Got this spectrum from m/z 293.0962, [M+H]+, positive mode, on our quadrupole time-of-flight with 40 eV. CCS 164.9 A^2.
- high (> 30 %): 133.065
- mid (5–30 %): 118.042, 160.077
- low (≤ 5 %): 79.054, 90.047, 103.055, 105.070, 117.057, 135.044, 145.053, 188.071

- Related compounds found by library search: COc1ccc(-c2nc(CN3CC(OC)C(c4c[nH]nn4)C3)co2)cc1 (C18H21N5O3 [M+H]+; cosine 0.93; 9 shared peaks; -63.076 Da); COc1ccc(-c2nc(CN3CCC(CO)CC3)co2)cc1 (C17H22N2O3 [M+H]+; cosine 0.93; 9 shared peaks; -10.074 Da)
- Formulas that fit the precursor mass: C9H19F3N2OS2 (-0.6 ppm), C14H16N2O3S (+2.6 ppm), C11H14F6O2 (-3.0 ppm), C11H14F2N2O5 (+6.3 ppm), C9H16F4N2O2S (+7.1 ppm); 46 CHNOPSFCl formulas within 10 ppm
- What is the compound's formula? C14H16N2O3S
- Annotated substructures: amide, methoxy, thioether, benzene ring
- Identified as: 2-({[2-(4-methoxyphenyl)-1,3-oxazol-4-yl]methyl}sulfanyl)propanamide
- In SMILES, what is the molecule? C(C)(SCc1coc(-c2ccc(OC)cc2)n1)C(N)=O
